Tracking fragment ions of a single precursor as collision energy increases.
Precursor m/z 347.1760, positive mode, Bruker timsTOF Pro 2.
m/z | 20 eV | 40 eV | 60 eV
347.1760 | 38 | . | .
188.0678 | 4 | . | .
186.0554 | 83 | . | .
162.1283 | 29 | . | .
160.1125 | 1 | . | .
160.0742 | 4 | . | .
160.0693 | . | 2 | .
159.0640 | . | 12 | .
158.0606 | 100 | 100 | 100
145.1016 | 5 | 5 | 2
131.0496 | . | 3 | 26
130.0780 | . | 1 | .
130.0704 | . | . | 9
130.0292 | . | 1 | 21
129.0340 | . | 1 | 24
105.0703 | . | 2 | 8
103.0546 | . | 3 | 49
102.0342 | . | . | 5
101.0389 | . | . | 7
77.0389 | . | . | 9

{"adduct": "[M+H]+", "fragments": "186.0554 C11H8NO2+, 162.1283 C11H16N+, 158.0606 C10H8NO+, 131.0496 C9H7O+, 130.0292 C8H4NO+, 129.0340 C9H5O+, 103.0546 C8H7+", "formula": "C22H22N2O2", "smiles": "C=C1c2ccccc2C(=O)N1CC(=O)N1CCCC1c1cccc(C)c1"}
